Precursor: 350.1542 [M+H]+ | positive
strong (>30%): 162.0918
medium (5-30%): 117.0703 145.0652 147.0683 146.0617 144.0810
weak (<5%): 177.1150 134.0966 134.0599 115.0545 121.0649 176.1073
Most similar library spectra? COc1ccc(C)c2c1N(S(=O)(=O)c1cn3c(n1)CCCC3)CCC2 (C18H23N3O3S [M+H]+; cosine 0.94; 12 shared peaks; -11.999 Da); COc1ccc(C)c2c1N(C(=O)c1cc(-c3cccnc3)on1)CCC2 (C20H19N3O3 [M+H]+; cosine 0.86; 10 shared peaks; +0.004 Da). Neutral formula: C17H23N3O3S. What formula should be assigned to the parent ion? C17H24N3O3S+. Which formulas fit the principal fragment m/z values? 162.0918 C10H12NO+; 145.0652 C10H9O+; 117.0703 C9H9+. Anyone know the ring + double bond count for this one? 8. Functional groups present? methoxy, aniline nitrogen, sulfonamide, benzene ring, imidazole. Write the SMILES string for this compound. N1(S(=O)(=O)c2cn(C(C)C)cn2)CCCc2c(C)ccc(OC)c21. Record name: 8-methoxy-5-methyl-1-{[1-(propan-2-yl)-1H-imidazol-4-yl]sulfonyl}-1,2,3,4-tetrahydroquinoline. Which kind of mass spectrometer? Bruker timsTOF Pro 2. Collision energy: 60 eV. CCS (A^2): 187.5.
